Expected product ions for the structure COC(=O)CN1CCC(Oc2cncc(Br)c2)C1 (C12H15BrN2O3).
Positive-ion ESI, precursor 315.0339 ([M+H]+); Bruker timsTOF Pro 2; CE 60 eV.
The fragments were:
74.0602[8] = C3H8NO+;80.0501[11] = C5H6N+;82.0656[100] = C5H8N+;83.0742[31] = C5H9N+;84.0810[47] = C5H10N+
85.0650[30] = C5H9O+;95.0370[6] = C5H5NO+;155.9455[11] = C5H3BrN+;173.9554[22] = C5H5BrNO+;197.9570[7] = C7H5BrNO+
210.9635[8] = C8H6BrNO+;255.0137[8] = C10H12BrN2O+
